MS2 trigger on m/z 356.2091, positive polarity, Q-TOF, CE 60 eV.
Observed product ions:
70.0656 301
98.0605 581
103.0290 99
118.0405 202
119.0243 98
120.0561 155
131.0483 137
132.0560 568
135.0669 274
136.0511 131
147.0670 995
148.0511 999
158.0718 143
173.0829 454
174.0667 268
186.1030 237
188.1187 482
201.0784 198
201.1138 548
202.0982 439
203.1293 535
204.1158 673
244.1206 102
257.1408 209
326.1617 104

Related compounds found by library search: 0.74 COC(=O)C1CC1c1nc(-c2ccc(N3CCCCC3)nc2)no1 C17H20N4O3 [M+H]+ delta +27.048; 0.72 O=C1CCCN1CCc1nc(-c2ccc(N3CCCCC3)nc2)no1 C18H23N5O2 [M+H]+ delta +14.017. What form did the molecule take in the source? [M+H]+. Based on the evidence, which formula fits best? C19H25N5O2. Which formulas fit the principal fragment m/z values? 148.0511 C7H6N3O+, 147.0670 C7H7N4+, 98.0605 C5H8NO+. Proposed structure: CCC(=O)N1CCC(c2nc(-c3ccc(N4CCCCC4)nc3)no2)C1.
